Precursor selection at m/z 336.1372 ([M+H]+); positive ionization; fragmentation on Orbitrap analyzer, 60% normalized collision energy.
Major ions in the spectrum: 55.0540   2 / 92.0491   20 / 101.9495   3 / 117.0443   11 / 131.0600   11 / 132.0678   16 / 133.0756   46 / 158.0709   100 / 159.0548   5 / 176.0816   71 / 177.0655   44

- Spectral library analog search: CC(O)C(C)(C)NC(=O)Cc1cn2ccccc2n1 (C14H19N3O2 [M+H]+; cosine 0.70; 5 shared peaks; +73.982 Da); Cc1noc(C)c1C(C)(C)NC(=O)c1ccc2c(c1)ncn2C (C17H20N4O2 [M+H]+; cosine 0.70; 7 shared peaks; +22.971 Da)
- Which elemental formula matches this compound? C16H21N3O3S
- Determine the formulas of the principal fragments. 176.0816 C9H10N3O+; 158.0709 C9H8N3+; 133.0756 C8H9N2+
- Which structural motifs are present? amide, sulfonamide, benzene ring, imidazole
- SMILES: Cn1cnc2cc(C(=O)NS(=O)(=O)CC3CCCCC3)ccc21
